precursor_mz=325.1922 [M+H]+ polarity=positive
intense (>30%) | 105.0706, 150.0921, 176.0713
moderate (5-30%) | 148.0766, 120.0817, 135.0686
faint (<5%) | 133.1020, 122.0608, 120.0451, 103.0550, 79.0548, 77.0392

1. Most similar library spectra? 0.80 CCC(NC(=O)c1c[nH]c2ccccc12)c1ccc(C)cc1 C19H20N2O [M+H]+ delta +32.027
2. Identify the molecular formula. C20H24N2O2
3. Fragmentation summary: 176.0713 C10H10NO2+, 150.0921 C9H12NO+, 148.0766 C9H10NO+, 120.0817 C8H10N+, 105.0706 C8H9+
4. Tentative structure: Cc1ccccc1CC(C)NC(=O)c1ccc2c(c1)N(C)CCO2
5. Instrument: Bruker timsTOF Pro 2
6. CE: 40 eV
7. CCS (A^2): 178.2
